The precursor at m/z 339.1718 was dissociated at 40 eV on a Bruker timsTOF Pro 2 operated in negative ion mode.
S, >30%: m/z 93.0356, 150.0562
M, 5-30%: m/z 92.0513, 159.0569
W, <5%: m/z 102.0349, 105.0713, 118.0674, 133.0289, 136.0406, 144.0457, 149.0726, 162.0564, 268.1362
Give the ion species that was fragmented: [M-H]-. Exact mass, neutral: 340.1787. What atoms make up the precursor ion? C20H23N2O3-. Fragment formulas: 159.0569 C9H7N2O-; 150.0562 C8H8NO2-; 105.0713 C8H9-; 93.0356 C6H5O-; 92.0513 C6H6N-. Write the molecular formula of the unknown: C20H24N2O3. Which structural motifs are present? amide, benzene ring. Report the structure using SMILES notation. CNC(=O)c1ccccc1OCC(=O)NC(C)Cc1ccccc1C. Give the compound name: N-methyl-2-({[1-(2-methylphenyl)propan-2-yl]carbamoyl}methoxy)benzamide.
